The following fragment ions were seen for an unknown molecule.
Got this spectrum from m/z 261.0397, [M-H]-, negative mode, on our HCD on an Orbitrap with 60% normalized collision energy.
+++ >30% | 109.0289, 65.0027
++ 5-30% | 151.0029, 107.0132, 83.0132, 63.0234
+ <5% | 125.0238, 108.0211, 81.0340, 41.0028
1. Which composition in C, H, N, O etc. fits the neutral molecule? C13H10O6
2. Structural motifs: ketone; phenol; benzene ring
3. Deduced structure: O=C(c1ccc(O)c(O)c1)c1c(O)cc(O)cc1O
4. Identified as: Maclurin
5. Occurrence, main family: Clusiaceae
